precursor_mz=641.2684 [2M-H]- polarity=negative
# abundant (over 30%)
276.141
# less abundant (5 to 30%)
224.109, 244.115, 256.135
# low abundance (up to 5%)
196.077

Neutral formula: C17H20FNO4. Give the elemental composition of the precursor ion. C34H39F2N2O8-. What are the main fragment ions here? 276.141 C16H19FNO2-, 244.115 C15H15FNO-, 224.109 C15H14NO-. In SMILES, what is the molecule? COC1(CC(=O)N2CCc3cc(F)c(C(=O)O)cc3C2)CCC1. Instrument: Bruker timsTOF Pro 2. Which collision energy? 60 eV. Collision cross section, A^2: 242.4.
